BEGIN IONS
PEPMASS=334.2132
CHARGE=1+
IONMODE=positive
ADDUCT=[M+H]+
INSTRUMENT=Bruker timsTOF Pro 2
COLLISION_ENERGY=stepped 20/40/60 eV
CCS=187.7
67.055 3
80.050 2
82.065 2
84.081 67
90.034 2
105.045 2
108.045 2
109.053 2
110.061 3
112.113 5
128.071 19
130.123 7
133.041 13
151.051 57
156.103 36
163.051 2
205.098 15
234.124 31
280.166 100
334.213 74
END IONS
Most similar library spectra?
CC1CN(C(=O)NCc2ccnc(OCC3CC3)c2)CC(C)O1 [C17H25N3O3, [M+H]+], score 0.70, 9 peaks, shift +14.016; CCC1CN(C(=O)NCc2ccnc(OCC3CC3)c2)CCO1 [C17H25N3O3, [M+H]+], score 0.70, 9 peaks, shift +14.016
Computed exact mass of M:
333.2052
Which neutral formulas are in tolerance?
C11H27N9OS (0.0 ppm), C18H27N3O3 (+2.0 ppm), C12H28N7O2P (+5.1 ppm), C18H27F4N (-6.1 ppm), C15H31N3O3S (-8.1 ppm); 17 CHNOPSFCl formulas within 10 ppm
Formula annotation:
C18H27N3O3
What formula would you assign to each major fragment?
280.166 C14H22N3O3+, 234.124 C12H16N3O2+, 205.098 C11H13N2O2+, 156.103 C8H14NO2+, 151.051 C7H7N2O2+, 133.041 C7H5N2O+, 128.071 C6H10NO2+, 84.081 C5H10N+
Best-matching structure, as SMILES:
CCOC1CCN(C(=O)NCc2ccnc(OCC3CC3)c2)CC1
